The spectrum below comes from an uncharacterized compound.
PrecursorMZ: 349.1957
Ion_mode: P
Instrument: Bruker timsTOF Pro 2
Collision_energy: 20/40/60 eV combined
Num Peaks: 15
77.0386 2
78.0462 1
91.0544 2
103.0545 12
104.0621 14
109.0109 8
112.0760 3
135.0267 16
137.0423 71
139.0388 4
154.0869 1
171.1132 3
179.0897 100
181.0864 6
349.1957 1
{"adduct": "[M+H]+", "neutral_mass": "348.1871", "precursor_ion": "C19H29N2O2S+", "fragments": "179.0897 C11H15S+; 137.0423 C8H9S+; 135.0267 C8H7S+; 104.0621 C8H8+; 103.0545 C8H7+", "diagnostic_ions": "91.0544 = benzyl/tropylium, 77.0386 = phenyl", "formula": "C19H28N2O2S", "rdbe": "7", "groups": "amide; thioether; benzene ring; piperidine", "name": "1-acetyl-N-{1-[4-(propan-2-ylsulfanyl)phenyl]ethyl}piperidine-4-carboxamide", "smiles": "CC(=O)N1CCC(C(=O)NC(C)c2ccc(SC(C)C)cc2)CC1"}
